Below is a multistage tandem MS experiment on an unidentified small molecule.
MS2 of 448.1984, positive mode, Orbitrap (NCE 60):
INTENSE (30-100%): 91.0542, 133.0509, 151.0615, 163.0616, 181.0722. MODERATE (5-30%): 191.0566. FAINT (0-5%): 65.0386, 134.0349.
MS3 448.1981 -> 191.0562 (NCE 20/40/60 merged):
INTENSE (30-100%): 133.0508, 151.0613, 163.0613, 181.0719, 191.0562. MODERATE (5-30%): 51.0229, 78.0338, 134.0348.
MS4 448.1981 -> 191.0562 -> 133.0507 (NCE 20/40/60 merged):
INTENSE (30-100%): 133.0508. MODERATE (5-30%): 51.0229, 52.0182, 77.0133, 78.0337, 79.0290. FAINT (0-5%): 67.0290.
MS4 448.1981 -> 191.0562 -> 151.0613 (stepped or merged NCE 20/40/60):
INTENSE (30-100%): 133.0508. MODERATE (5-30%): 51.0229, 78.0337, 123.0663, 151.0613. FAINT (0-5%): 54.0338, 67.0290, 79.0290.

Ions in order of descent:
C24H26N5O4+ -(C16H19NO2)-> C8H7N4O2+ -(C2H2O2)-> C6H5N4+
C24H26N5O4+ -(C16H19NO2)-> C8H7N4O2+ -(C2O)-> C6H7N4O+
- By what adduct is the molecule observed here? [M+H]+
- What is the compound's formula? C24H25N5O4
- Please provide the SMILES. COc1cccc(C(O)CN(Cc2ccccc2)C(=O)Cn2cnc3c(cnn3C)c2=O)c1
